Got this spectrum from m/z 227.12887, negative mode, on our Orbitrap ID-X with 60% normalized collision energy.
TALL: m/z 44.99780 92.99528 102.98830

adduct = [M-H]-
candidate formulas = C12H20O4 (-0.1 ppm)
formula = C12H20O4
class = Fatty acids and conjugates
np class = Fatty acids; Fatty Acids and Conjugates; Dicarboxylic acids
smiles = C(=O)(O)C=CCCCCCCCCC(=O)O
name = Traumatic acid
reported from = Meehania urticifolia
